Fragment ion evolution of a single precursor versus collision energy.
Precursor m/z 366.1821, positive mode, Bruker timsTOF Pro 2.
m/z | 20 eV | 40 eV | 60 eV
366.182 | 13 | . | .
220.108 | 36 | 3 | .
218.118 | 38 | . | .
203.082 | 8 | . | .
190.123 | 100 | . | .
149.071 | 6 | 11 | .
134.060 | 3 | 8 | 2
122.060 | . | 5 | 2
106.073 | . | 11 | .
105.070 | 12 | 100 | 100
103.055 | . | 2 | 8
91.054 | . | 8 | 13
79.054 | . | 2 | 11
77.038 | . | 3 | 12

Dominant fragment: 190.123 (C12H16NO+) at low energy, 105.070 (C8H9+) at high energy.
Anyone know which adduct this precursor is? [M+H]+. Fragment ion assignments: 220.108 C11H14N3O2+, 190.123 C12H16NO+, 149.071 C8H9N2O+, 105.070 C8H9+, 91.054 C7H7+, 79.054 C6H7+, 77.038 C6H5+. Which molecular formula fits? C21H23N3O3. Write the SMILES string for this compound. C(C)(CC(=O)NC(C)c1nc(-c2ccccc2OC)no1)c1ccccc1.
